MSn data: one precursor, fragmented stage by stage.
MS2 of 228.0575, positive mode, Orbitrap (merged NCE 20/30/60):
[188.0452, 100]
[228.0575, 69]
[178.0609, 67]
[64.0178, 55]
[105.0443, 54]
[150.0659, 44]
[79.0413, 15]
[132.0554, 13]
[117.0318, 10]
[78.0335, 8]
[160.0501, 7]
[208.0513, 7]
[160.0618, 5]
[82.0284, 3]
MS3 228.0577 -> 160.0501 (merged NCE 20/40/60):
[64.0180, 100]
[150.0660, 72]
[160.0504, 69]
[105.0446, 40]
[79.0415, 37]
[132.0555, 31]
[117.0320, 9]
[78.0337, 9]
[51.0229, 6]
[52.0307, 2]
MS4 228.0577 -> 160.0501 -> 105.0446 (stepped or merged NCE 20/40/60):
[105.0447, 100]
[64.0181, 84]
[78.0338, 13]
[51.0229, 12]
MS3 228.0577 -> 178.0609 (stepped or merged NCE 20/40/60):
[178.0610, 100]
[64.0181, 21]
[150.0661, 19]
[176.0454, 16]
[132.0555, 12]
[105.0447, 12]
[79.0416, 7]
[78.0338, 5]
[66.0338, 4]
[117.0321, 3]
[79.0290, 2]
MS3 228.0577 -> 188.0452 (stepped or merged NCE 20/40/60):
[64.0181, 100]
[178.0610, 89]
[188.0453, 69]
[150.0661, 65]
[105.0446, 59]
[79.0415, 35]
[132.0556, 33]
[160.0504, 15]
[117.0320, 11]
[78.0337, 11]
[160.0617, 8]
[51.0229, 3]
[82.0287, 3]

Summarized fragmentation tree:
C9H8F2N3O2+ -(CH2F2O)-> C8H6N3O+ -(C2HNO)-> C6H5N2+
C9H8F2N3O2+ -(CF2)-> C8H8N3O2+
C9H8F2N3O2+ -(F2H2)-> C9H6N3O2+
1. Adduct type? [M+H]+
2. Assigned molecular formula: C9H7F2N3O2
3. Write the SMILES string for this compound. Cn1ncc2nc(C(F)F)c(C(=O)O)cc21
